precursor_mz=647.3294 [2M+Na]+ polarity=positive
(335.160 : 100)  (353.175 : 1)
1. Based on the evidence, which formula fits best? C16H20N6O
2. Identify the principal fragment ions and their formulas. 335.160 C16H20N6NaO+
3. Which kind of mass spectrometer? Bruker timsTOF Pro 2
4. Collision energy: 20 eV
5. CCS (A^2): 273.6
